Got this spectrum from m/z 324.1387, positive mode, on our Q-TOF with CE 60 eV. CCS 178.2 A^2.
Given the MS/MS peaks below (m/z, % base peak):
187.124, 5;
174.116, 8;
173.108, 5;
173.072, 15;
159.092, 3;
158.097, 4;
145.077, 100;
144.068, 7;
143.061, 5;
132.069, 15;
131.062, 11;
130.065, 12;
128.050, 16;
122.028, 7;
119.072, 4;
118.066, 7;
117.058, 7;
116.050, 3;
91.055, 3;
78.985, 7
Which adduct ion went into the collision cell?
[M+H]+
Formula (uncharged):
C15H21N3O3S
Compound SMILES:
CCCn1ccc2ccc(NC(=O)CN(C)S(C)(=O)=O)cc21
Molecule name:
2-(N-methylmethanesulfonamido)-N-(1-propyl-1H-indol-6-yl)acetamide
